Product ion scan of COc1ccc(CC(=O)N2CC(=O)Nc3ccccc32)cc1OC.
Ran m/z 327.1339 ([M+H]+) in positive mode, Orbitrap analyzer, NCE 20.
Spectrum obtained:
high (above 30% of base peak):
151.0753 149.0709
mid (5-30%):
121.0760 327.1342 299.1396 147.0553 179.0701
low (below 5%):
165.0910
